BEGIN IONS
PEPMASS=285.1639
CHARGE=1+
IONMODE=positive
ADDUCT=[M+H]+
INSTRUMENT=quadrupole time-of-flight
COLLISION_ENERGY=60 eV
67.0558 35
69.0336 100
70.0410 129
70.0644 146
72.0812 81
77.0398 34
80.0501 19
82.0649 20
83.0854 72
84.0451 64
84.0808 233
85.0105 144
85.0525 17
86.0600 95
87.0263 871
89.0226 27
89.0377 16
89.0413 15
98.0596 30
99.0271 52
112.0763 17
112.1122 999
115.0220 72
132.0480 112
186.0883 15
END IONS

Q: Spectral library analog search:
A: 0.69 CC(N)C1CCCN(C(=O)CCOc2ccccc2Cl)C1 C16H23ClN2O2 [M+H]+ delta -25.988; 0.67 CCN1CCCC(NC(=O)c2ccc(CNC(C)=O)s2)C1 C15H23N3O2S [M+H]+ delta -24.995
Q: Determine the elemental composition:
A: C14H24N2O2S
Q: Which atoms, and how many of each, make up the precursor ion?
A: C14H25N2O2S+
Q: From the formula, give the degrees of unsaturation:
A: 4
Q: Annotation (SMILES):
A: CC(C)(SCC(=O)NC1CCC1)C(=O)NC1CCC1
